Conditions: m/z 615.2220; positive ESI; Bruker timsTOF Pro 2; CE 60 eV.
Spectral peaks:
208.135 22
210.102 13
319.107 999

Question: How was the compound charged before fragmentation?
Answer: [2M+Na]+
Question: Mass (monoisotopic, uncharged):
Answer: 296.1161
Question: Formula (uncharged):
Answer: C17H16N2O3
